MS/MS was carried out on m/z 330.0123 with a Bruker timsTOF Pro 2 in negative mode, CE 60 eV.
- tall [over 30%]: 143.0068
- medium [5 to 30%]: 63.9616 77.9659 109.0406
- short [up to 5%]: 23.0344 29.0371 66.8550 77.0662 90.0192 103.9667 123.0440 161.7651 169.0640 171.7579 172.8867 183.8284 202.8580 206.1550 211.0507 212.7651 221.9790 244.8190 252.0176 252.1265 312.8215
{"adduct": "[M-H]-", "formula": "C12H11ClFN3O3S", "smiles": "O=S(=O)(Cc1ccc(F)c(Cl)c1)Nc1noc(C2CC2)n1"}
